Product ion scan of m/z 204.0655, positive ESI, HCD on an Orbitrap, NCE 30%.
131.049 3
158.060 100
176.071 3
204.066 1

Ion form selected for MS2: [M+H]+
Formula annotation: C11H9NO3
Identify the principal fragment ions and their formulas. 176.071 C10H10NO2+, 158.060 C10H8NO+
Assigned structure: O=C(O)Cc1cc2ccccc2c(=O)[nH]1
Compound: 2-(1-oxo-1,2-dihydroisoquinolin-3-yl)acetic acid
